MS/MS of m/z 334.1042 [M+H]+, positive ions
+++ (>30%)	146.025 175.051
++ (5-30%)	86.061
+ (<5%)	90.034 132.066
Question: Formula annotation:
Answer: C15H15N3O6
Question: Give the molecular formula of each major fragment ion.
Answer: 175.051 C9H7N2O2+; 146.025 C8H4NO2+; 86.061 C4H8NO+
Question: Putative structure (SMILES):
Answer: O=C(O)C1COCCN1C(=O)Cn1c(=O)[nH]c2ccccc2c1=O
Question: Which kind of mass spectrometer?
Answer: Bruker timsTOF Pro 2
Question: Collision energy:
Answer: 40 eV
Question: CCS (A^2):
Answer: 171.1
